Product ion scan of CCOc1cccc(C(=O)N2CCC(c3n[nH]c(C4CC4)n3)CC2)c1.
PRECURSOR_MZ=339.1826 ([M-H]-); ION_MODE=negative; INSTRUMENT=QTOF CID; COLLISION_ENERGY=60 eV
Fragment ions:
92.0263 ... 5;
134.0728 ... 100;
147.0800 ... 43;
148.0394 ... 6;
160.0404 ... 18;
160.0875 ... 15;
161.0830 ... 18;
162.1037 ... 33;
174.0569 ... 5;
174.1047 ... 8;
189.1152 ... 62
CCS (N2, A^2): 192.4
